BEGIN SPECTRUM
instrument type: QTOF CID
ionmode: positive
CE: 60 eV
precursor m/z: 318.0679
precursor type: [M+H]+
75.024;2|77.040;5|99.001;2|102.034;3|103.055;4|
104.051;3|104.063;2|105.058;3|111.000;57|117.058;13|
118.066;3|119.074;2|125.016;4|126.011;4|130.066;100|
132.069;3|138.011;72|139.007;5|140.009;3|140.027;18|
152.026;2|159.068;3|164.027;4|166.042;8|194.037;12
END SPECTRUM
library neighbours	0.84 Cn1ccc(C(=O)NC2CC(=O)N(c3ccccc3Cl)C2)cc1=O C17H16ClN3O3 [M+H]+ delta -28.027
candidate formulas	C8H17FN3O5PS (-1.4 ppm), C12H16ClN3O3S (+1.7 ppm), C12H13ClFN3O4 (+8.7 ppm), C9H11F4N3O5 (-9.0 ppm); 67 CHNOPSFCl formulas within 10 ppm
formula	C12H16ClN3O3S
diagnostic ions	77.040 = phenyl
groups	lactam; sulfonamide; benzene ring; aryl chloride
smiles	CN(C)S(=O)(=O)NC1CC(=O)N(c2ccccc2Cl)C1
